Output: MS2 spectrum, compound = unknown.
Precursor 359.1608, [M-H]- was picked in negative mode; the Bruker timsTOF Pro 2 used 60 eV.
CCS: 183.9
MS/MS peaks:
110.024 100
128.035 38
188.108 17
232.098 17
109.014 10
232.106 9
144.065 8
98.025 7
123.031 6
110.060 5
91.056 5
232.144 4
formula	C19H24N2O5
smiles	O=C(O)CC1CN(C(=O)C2CC(=O)N(CCc3ccccc3)C2)CCO1
name	2-{4-[5-oxo-1-(2-phenylethyl)pyrrolidine-3-carbonyl]morpholin-2-yl}acetic acid
